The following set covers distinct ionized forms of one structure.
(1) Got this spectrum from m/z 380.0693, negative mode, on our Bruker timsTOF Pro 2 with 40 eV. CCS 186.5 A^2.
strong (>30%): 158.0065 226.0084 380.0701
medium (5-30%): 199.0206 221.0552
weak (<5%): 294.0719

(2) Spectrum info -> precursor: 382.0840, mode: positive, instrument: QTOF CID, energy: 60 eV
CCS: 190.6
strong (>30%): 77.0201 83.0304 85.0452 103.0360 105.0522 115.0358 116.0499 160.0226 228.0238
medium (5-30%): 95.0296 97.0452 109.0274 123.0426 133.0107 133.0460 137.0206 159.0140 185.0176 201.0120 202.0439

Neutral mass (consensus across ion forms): 381.0766 from 380.0693 as [M-H]-, 381.0767 from 382.0840 as [M+H]+
FORMULA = C17H14F3N3O2S
FRAGMENTS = from the [M-H]- precursor, 226.0084 C11H4N3OS-, 158.0065 C9H4NS-
SMILES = N#Cc1ccc(-c2csc(NC(=O)C3(C(F)(F)F)CCOCC3)n2)cc1
NAME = N-[4-(4-cyanophenyl)-1,3-thiazol-2-yl]-4-(trifluoromethyl)oxane-4-carboxamide
